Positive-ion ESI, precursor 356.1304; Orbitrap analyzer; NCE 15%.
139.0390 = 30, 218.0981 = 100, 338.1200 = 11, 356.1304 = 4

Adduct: [M+H]+
Neutral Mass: 355.1220
Candidate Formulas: C14H22N5O2PS (-0.2 ppm), C10H19F2N7O3S (-1.9 ppm), C12H20ClF2N5O3 (+2.4 ppm), C20H18FNO4 (+3.2 ppm), C16H17N7OS (+4.5 ppm); 39 CHNOPSFCl formulas within 5 ppm
Formula: C20H18FNO4
Fragments: 338.1200 C20H17FNO3+, 218.0981 C13H13FNO+, 139.0390 C7H7O3+
Groups: carboxylic acid; amide; methoxy; benzene ring; aryl fluoride
Smiles: COc1cccc(-c2ccc(NC(=O)C3=C(C(=O)O)CCC3)c(F)c2)c1
Name: Vidofludimus
